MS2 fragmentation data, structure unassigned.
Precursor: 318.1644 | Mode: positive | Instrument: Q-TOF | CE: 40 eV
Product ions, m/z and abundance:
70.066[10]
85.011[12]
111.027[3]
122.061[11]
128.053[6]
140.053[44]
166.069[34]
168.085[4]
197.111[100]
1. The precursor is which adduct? [M+H]+
2. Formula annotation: C17H23N3OS
3. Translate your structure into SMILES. CCc1nc2c(s1)C(N(C)C(=O)c1[nH]c(C)cc1C)CCC2
4. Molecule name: N-(2-ethyl-4,5,6,7-tetrahydro-1,3-benzothiazol-7-yl)-N,3,5-trimethyl-1H-pyrrole-2-carboxamide
